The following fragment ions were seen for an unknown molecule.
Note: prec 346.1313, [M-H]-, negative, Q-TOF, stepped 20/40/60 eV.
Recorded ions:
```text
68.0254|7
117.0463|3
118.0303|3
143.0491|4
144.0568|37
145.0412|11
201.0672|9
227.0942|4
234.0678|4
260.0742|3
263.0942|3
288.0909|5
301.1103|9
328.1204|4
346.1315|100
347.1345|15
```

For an [M-H]- ion, the uncharged species has mass 346.1313 + 1.0073 = 347.1386 Da.
The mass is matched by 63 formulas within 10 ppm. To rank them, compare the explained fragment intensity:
C11H19ClFN9O +0.2 ppm, 85%
C10H19FN9O2P +0.7 ppm, 85%
C19H17N5O2 +1.0 ppm, 85%
C11H21N7O4S +2.9 ppm, 85%
Parsimony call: C19H17N5O2 (+1.0 ppm, RDBE 14) beats C11H21N7O4S, which covers the fragments equally but needs more heteroatom kinds.
Interpretation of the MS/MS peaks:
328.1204 C19H14N5O-, loss of water (H2O)
288.0909 C16H10N5O-, loss of C3H6O
201.0672 C11H9N2O2-, loss of C8H7N3
145.0412 C8H5N2O-, loss of C11H11N3O
144.0568 C8H6N3-, loss of C11H10N2O2
143.0491 C10H7O-, loss of C9H9N5O
68.0254 C2H2N3-, loss of C17H14N2O2
Interpreted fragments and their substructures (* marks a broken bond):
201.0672 *C(=O)Nc1ccccc1C(=O)NC1CC1
144.0568 *c1ccc(-n2cncn2)cc1
68.0254 *n1cncn1
The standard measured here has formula C19H17N5O2 and structure c1cc(C(=O)Nc2ccccc2C(=O)NC2CC2)ccc1-n1cncn1.
